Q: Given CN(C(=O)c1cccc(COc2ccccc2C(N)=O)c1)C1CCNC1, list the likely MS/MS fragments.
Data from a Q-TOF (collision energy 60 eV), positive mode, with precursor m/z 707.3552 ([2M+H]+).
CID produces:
**tall, >30%** 217.134 [C13H17N2O+] 119.049 [C8H7O+] 150.092 [C9H12NO+] 337.155 [C20H21N2O3+]
**medium, 5-30%** 354.181 [C20H24N3O3+] 234.160 254.082 [C15H12NO3+]
**short, <5%** 237.054 [C15H9O3+] 174.092 [C11H12NO+] 160.075 [C10H10NO+] 91.054 [C7H7+] 239.071 [C15H11O3+] 148.077 [C9H10NO+] 188.109 [C12H14NO+] 70.066 [C4H8N+] 211.075 [C14H11O2+]
